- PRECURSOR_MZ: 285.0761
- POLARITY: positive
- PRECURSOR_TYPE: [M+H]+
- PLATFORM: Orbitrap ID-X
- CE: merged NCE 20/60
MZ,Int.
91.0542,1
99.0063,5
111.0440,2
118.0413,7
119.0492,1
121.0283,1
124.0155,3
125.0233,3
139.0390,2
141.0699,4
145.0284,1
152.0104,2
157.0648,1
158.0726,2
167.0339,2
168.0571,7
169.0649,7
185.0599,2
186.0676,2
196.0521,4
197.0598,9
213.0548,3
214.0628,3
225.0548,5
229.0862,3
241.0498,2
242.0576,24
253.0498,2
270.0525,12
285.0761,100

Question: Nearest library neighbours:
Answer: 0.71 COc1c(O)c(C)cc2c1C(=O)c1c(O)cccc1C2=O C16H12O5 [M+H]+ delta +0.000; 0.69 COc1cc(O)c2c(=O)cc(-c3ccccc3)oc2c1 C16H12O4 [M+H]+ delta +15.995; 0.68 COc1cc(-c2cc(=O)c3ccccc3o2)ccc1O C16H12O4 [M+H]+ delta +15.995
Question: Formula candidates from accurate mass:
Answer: C7H14F2N6S2 (-0.4 ppm), C7H14FN4O5P (+0.8 ppm), C16H12O5 (+1.2 ppm), C17H16S2 (-1.8 ppm), C9H10ClFN8 (-4.5 ppm); 20 CHNOPSFCl formulas within 5 ppm
Question: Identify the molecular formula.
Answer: C16H12O5
Question: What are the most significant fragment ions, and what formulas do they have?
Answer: 270.0525 C15H10O5+; 242.0576 C14H10O4+; 225.0548 C14H9O3+; 118.0413 C8H6O+
Question: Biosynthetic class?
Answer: Shikimates and Phenylpropanoids > Isoflavonoids
Question: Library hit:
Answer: Glycitein
Question: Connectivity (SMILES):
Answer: COc1cc2c(=O)c(-c3ccc(O)cc3)coc2cc1O
Question: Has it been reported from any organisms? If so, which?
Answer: Pueraria montana, Glycine max, among others
